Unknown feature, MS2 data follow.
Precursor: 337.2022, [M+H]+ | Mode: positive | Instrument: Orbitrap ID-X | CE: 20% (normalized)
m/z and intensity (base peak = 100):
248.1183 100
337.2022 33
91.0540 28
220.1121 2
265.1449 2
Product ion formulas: 248.1183 C16H14N3+, 91.0540 C7H7+. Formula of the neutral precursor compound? C20H24N4O. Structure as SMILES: CC(C)(CO)NCc1nn(Cc2ccccc2)nc1-c1ccccc1.
